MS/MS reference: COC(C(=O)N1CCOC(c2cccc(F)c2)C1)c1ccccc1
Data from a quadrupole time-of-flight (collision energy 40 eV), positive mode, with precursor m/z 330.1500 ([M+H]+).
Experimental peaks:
strong (>30%): 91.0547 [C7H7+] 105.0702 [C8H9+] 132.0814 164.0875 [C10H11FN+] 270.1293 [C17H17FNO+]
medium (5-30%): 79.0547 [C6H7+] 103.0550 109.0452 [C7H6F+] 117.0582 123.0612 [C8H8F+] 135.0609 [C9H8F+] 136.0567 [C8H7FN+] 199.0913
weak (<5%): 77.0387 [C6H5+] 147.0603 [C10H8F+] 180.0829 [C10H11FNO+]
Ion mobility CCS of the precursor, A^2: 171.5
